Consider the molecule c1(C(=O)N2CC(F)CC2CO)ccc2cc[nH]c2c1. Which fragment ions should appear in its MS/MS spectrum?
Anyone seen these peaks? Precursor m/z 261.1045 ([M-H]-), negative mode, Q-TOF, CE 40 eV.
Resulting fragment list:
mz,intensity,formula
211.088,59,C13H11N2O-
209.072,41,C13H9N2O-
193.076,10,C13H9N2-
184.077,9,C12H10NO-
170.048,16,C10H6N2O-
169.044,6,
167.063,8,
166.065,7,
160.040,22,
155.061,5,C10H7N2-
144.045,11,C9H6NO-
143.037,7,C9H5NO-
141.046,14,C9H5N2-
116.050,100,C8H6N-
115.043,97,C8H5N-
114.035,13,C8H4N-
